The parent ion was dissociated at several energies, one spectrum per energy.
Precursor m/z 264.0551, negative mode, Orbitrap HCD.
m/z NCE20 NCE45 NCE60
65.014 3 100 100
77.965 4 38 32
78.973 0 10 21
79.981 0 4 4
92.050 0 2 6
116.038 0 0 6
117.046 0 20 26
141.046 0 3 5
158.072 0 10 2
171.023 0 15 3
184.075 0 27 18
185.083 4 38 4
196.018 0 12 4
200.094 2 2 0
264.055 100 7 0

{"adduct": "[M-H]-", "fragments": "185.083 C10H9N4-, 184.075 C10H8N4-, 171.023 C6H7N2O2S-, 78.973 HNO2S-, 77.965 NO2S-", "formula": "C10H11N5O2S", "class": "Benzene and substituted derivatives / Benzenesulfonamides", "smiles": "Nc1cc(Nc2ccc(S(N)(=O)=O)cc2)ncn1", "name": "4-[(6-AMINO-4-PYRIMIDINYL)AMINO]BENZENESULFONAMIDE"}
